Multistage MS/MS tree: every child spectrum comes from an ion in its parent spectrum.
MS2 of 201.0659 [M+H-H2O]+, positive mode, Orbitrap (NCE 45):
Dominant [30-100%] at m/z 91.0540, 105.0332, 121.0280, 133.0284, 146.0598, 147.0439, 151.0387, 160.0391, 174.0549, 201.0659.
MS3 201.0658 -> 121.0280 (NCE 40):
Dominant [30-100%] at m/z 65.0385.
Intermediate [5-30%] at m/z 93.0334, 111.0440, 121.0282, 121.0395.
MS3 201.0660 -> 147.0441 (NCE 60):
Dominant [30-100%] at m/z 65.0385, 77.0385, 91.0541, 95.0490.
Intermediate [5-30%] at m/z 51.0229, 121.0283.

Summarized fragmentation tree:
C11H9N2O2+ -(C4H4N2)-> C7H5O2+
C11H9N2O2+ -(C2H2N2)-> C9H7O2+
Give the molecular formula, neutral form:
C11H10N2O3
Inferred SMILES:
Cn1cc(Oc2ccccc2C(=O)O)cn1
